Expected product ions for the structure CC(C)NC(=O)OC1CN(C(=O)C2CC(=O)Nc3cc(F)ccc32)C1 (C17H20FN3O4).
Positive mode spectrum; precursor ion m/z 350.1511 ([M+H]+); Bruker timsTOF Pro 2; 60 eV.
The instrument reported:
m/e & Height \\
109.045 & 56 \\
126.035 & 66 \\
135.048 & 21 \\
136.054 & 31 \\
146.040 & 1000 \\
150.035 & 31 \\
154.040 & 43 \\
164.051 & 255 \\
Ion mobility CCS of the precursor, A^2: 183.6
